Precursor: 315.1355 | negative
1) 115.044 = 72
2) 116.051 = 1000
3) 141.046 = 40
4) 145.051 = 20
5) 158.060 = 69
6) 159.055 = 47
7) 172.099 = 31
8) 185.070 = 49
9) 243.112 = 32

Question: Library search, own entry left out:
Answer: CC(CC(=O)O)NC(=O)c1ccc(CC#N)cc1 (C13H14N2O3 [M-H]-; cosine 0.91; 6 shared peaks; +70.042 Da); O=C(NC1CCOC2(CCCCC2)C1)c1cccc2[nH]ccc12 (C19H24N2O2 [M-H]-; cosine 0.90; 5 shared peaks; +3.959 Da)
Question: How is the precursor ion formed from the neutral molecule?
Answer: [M-H]-
Question: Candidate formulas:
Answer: C17H20N2O4 (+1.5 ppm), C13H27F2O2PS (-3.1 ppm), C14H27ClF2OS (-3.6 ppm), C11H22F2N2O6 (-5.7 ppm), C17H21ClN4 (-8.5 ppm); 47 CHNOPSFCl formulas within 10 ppm
Question: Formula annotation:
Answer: C17H20N2O4
Question: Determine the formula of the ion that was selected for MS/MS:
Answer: C17H19N2O4-
Question: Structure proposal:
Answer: O=C(O)CCN(C(=O)c1ccc2[nH]ccc2c1)C1CCOCC1
Question: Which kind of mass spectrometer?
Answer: Bruker timsTOF Pro 2
Question: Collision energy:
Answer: 60 eV
Question: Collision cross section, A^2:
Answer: 177.6
